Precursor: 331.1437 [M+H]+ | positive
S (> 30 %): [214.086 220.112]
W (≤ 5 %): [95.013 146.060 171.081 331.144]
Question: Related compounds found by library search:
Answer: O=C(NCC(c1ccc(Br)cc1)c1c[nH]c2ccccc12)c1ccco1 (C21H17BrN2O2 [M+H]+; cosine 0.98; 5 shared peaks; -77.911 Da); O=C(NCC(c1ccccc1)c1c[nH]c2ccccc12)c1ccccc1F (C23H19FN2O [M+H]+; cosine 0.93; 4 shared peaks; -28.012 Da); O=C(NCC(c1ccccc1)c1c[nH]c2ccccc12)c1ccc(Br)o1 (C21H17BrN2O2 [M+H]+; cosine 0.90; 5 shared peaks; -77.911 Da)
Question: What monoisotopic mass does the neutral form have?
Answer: 330.1368
Question: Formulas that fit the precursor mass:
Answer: C11H16F2N8O2 (0.0 ppm), C21H18N2O2 (-1.2 ppm), C14H23F4O2P (-2.3 ppm), C15H29Cl2FS (+4.0 ppm), C11H27N2O5PS (-4.3 ppm); 31 CHNOPSFCl formulas within 5 ppm
Question: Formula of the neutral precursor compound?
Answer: C21H18N2O2
Question: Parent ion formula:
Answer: C21H19N2O2+
Question: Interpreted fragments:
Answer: 220.112 C16H14N+; 214.086 C13H12NO2+; 95.013 C5H3O2+
Question: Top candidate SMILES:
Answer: O=C(NCC(c1ccccc1)c1c[nH]c2ccccc12)c1ccco1
Question: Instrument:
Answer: Orbitrap ID-X
Question: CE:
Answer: 15% (normalized)
